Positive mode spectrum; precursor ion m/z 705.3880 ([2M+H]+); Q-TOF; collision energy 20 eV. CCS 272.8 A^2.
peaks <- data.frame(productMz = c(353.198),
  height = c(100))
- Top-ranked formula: C20H24N4O2
- Major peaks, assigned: 353.198 C20H25N4O2+
- Canonical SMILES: Cc1cnn(-c2ccc(C(=O)N3CCC(NC(=O)C4CC4)CC3)cc2)c1
